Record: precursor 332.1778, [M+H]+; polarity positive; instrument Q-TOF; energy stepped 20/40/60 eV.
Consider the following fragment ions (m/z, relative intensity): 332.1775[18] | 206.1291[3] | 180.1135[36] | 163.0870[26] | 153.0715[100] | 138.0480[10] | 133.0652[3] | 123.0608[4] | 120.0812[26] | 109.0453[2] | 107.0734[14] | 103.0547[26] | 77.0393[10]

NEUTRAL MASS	331.1696
FRAGMENTS	180.1135 C9H14N3O+; 163.0870 C9H11N2O+; 153.0715 C9H10FO+; 123.0608 C8H8F+; 120.0812 C8H10N+; 107.0734 C7H9N+; 103.0547 C8H7+
FORMULA	C18H22FN3O2
SMILES	COc1cccc(F)c1C(C)NC(=O)NCCc1ccc(C)nc1
NAME	3-[1-(2-fluoro-6-methoxyphenyl)ethyl]-1-[2-(6-methylpyridin-3-yl)ethyl]urea
